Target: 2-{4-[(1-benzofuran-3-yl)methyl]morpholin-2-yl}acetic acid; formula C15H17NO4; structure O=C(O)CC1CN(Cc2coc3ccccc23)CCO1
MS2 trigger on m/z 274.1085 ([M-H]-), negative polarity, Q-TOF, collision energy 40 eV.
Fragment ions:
over 30% at m/z 119.049 [C8H7O-] / 147.045.
5 to 30% at m/z 158.062 [C10H8NO-] / 186.092 [C12H12NO-].
up to 5% at m/z 117.033 / 133.069 / 184.080.
CCS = 235.6
